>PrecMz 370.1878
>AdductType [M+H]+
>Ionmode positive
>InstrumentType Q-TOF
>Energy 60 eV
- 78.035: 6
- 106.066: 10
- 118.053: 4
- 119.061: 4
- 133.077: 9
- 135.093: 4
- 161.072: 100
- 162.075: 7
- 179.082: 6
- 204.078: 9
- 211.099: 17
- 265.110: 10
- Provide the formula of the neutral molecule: C19H23N5O3
- Elucidated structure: O=C(NCC1CCn2ncc(C(=O)N3CCOCC3)c2C1)c1ccccn1
